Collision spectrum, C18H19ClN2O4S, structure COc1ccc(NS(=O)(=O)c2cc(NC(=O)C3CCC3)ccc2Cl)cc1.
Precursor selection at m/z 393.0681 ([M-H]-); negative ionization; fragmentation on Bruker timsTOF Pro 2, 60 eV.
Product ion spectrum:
78.034 = 127; 106.029 = 586; 106.033 = 90; 107.039 = 271; 118.030 = 107; 143.044 = 76; 169.040 = 50; 179.016 = 118; 195.056 = 999; 207.046 = 690; 208.008 = 35; 209.039 = 54; 223.062 = 41; 235.049 = 90; 239.043 = 50; 250.075 = 261
CCS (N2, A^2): 188.6
